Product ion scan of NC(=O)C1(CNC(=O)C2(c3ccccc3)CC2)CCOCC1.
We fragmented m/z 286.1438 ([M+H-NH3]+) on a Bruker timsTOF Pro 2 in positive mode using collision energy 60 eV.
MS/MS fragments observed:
- 115.055		100.0
- 91.055		62.8
- 117.071		59.0
